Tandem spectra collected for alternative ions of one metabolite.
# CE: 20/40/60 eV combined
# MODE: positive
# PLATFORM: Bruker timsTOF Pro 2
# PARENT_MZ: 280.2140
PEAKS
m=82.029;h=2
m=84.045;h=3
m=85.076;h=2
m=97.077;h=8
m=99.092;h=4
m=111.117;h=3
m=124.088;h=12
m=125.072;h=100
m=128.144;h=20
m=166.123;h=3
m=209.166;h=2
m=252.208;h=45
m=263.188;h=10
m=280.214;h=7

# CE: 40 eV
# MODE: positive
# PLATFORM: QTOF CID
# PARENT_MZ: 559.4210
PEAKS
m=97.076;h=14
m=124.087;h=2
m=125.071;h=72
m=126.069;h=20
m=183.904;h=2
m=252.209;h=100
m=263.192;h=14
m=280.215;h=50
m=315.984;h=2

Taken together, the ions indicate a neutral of 279.2067 from 280.2140 as [M+H]+, 279.2069 from 559.4210 as [2M+H]+.
Question: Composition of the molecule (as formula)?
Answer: C14H25N5O
Question: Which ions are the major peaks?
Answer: from the [M+H]+ precursor, 263.188 C14H23N4O+, 128.144 C8H18N+, 111.117 C8H15+, 84.045 C4H6NO+
Question: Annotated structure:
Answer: C(CCN)n1cc(C(=O)NCCC2CCCCC2)nn1
